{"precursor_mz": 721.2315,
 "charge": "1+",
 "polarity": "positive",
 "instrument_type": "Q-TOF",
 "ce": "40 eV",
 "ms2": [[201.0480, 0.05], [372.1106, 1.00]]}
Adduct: [2M+Na]+
Neutral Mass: 349.1209
Formula: C15H19N5O3S
